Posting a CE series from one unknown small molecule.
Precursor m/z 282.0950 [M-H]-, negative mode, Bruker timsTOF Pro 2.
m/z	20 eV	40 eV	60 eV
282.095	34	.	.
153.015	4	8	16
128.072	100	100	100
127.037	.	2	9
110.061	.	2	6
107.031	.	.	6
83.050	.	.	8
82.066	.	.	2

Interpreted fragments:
128.072 C6H10NO2-
What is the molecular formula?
C14H15F2NO3
Identified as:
2-[2-(3,4-difluorophenyl)acetamido]cyclopentane-1-carboxylic acid
Please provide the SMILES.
O=C(Cc1ccc(F)c(F)c1)NC1CCCC1C(=O)O
